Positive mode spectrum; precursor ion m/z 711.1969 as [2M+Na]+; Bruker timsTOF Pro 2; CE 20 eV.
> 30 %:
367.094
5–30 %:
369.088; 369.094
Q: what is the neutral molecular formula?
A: C17H17ClN4O2
Q: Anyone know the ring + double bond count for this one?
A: 11
